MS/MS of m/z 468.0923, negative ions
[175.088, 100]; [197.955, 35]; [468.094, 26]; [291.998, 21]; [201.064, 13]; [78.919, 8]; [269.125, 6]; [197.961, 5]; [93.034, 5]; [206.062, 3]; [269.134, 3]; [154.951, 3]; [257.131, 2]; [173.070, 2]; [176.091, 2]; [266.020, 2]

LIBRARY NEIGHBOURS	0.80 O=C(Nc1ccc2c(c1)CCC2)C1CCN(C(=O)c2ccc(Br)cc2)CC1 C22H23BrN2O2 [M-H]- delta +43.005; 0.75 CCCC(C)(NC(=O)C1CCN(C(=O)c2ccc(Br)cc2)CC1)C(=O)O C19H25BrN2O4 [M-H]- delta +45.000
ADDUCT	[M-H]-
FORMULA	C23H24BrN3O3
FRAGMENTS	291.998 C13H11BrNO2-, 197.955 C7H5BrNO-, 175.088 C10H11N2O-
NAME	1-(4-bromobenzoyl)-N-[3-(cyclopropylcarbamoyl)phenyl]piperidine-4-carboxamide
SMILES	O=C(NC1CC1)c1cccc(NC(=O)C2CCN(C(=O)c3ccc(Br)cc3)CC2)c1
INSTRUMENT	Bruker timsTOF Pro 2
COLLISION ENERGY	40 eV
CCS	220.2
